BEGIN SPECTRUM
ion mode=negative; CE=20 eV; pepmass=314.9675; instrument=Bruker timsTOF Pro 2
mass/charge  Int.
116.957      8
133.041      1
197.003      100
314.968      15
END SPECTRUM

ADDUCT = [M-H]-
FORMULA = C11H9ClN2O3S2
SMILES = NS(=O)(=O)c1ccc(NC(=O)c2sccc2Cl)cc1
NAME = 3-chloro-N-(4-sulfamoylphenyl)thiophene-2-carboxamide
